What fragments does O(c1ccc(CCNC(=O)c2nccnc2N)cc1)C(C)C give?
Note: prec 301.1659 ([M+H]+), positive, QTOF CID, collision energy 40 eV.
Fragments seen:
| m/z | Abund | assignment |
| :-: | :-: | :-: |
| 77.0389 | 15.2 | C6H5+ |
| 91.0545 | 15.1 | C7H7+ |
| 93.0703 | 19.4 | C7H9+ |
| 94.0404 | 18.2 | C4H4N3+ |
| 103.0548 | 20.1 | C8H7+ |
| 121.0653 | 100.0 | C8H9O+ |
| 122.0350 | 2.0 | C5H4N3O+ |
